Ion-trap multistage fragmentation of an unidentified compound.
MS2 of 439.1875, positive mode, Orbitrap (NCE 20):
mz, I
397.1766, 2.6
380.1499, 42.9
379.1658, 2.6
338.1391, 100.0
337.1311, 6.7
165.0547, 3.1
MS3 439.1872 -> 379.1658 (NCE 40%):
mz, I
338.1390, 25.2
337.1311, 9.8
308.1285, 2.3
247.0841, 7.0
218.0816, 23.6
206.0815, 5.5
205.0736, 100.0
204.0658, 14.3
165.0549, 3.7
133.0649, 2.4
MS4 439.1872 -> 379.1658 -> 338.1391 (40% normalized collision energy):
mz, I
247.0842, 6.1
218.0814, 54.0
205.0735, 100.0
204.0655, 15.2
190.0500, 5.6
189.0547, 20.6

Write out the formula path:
C24H27N2O6+ -(C2H4O2)-> C22H23N2O4+ -(C2H3N)-> C20H20NO4+
- How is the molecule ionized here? [M+H]+
- Which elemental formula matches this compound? C24H26N2O6
- Identify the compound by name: Brasiliamide A
- Structural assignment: c1ccc(CC(=O)CN(C(C)=O)C(=CNC(C)=O)Cc2cc(OC)c3c(c2)OCO3)cc1
